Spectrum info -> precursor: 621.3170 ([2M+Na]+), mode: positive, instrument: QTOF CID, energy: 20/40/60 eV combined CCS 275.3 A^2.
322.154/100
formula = C17H21N3O2
